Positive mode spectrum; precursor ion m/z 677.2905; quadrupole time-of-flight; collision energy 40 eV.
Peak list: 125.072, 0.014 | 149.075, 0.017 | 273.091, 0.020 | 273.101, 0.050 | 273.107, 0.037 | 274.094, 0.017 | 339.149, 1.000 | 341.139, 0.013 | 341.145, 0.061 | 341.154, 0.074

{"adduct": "[2M+H]+", "formula": "C15H22N4O3S", "smiles": "C12(N3CCN(S(=O)(=O)c4cnn5c4OCCC5)CC3)CC(C1)C2"}
